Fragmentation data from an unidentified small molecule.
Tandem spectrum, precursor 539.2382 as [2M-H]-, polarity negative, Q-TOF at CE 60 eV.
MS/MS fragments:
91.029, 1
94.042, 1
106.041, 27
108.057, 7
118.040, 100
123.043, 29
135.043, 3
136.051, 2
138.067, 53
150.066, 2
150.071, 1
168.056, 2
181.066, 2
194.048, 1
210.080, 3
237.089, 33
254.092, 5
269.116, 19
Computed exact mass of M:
270.1229
What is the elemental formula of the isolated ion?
C26H27N12O2-
Which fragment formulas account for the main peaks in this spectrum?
269.116 C13H13N6O-; 237.089 C12H9N6-; 210.080 C11H8N5-; 138.067 C6H8N3O-; 118.040 C6H4N3-; 108.057 C5H6N3-; 106.041 C5H4N3-
Annotation, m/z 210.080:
C11H8N5-
State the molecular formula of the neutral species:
C13H14N6O
Which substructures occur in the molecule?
methoxy, nitrile, pyridine, pyrrolidine
Candidate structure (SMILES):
COC1CC(c2ncn[nH]2)N(c2ccc(C#N)nc2)C1
